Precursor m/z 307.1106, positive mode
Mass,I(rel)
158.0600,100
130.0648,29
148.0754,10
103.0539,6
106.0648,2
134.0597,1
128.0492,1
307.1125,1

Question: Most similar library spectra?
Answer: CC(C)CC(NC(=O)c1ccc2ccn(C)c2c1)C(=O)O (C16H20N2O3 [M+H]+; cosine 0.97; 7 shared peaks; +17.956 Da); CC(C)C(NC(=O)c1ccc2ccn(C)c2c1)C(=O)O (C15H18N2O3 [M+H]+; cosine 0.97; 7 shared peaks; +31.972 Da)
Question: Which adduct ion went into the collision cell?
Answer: [M+H]+
Question: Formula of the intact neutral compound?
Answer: C15H18N2O3S
Question: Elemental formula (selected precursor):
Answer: C15H19N2O3S+
Question: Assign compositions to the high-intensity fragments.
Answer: 158.0600 C10H8NO+; 130.0648 C9H8N+
Question: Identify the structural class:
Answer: Organic acids and derivatives / Carboxylic acids and derivatives
Question: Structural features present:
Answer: carboxylic acid; amide; thioether; benzene ring; indole
Question: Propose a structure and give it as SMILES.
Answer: CSCCC(NC(=O)c1ccc2ccn(C)c2c1)C(=O)O
Question: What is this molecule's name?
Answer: EiM08-36790
Question: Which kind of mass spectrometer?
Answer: Orbitrap ID-X
Question: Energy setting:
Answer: NCE 15/20/60 merged
